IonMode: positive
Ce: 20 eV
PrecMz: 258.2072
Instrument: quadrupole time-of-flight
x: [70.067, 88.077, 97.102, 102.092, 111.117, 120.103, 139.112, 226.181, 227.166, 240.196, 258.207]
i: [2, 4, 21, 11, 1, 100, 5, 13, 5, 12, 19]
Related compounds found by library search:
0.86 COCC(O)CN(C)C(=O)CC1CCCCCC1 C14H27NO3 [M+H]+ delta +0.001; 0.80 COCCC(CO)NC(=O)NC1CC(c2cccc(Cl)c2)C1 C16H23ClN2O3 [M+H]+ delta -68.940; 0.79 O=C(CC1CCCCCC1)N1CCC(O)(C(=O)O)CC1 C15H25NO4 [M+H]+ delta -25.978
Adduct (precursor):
[M+H]+
Chemical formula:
C14H27NO3
Interpreted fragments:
226.181 C13H24NO2+, 120.103 C5H14NO2+, 97.102 C7H13+
Which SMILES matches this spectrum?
C1CCCC(C)(CC(=O)N(C)CC(O)COC)C1
